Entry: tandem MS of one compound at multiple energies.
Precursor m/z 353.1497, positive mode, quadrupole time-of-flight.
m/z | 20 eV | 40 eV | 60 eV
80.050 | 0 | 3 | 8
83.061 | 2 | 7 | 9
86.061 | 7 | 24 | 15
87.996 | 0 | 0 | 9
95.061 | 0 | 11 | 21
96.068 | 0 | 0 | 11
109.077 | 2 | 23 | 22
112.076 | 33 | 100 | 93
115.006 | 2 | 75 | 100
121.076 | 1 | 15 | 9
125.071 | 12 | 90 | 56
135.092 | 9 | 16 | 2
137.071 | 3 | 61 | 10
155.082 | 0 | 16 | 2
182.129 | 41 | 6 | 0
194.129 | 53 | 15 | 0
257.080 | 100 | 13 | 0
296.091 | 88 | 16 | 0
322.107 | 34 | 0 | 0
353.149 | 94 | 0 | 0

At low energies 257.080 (C10H14ClN4O2+) dominates the spectrum; 115.006 (C4H4ClN2+) does so at high energies.
adduct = [M+H]+
fragments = 322.107 C14H17ClN5O2+, 296.091 C12H15ClN5O2+, 257.080 C10H14ClN4O2+, 194.129 C10H16N3O+, 182.129 C9H16N3O+, 155.082 C7H11N2O2+, 137.071 C7H9N2O+, 135.092 C8H11N2+
formula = C15H21ClN6O2
smiles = CN1CCOC(CNC(=O)Cn2cc(Cl)cn2)C1c1ccnn1C
name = 2-(4-chloro-1H-pyrazol-1-yl)-N-{[(2S,3S)-4-methyl-3-(1-methyl-1H-pyrazol-5-yl)morpholin-2-yl]methyl}acetamide
